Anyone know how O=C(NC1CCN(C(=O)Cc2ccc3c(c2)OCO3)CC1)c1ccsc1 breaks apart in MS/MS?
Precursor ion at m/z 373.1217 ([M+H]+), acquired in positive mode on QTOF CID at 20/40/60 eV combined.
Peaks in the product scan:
**<5%** 82.996 [C4H3S+]
**5-30%** 77.039 [C6H5+], 84.082 [C5H10N+], 245.129 [C14H17N2O2+]
**>30%** 110.991 [C5H3OS+], 135.045 [C8H7O2+], 211.091 [C10H15N2OS+], 373.123 [C19H21N2O4S+]
